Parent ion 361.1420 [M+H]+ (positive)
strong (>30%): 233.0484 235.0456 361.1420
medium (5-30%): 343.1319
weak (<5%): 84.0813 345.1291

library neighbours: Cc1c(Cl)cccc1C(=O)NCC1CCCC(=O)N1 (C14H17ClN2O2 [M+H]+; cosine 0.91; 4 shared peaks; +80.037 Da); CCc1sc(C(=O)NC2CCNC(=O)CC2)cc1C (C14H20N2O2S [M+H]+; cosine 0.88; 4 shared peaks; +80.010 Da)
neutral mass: 360.1353
formula: C18H21ClN4O2
fragments: 343.1319 C18H20ClN4O+; 233.0484 C12H10ClN2O+
smiles: c1(Cl)c(C)nn(-c2ccc(C(=O)NC3CCCCNC3=O)cc2)c1C
instrument: Bruker timsTOF Pro 2
collision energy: 20 eV
ccs: 198.3
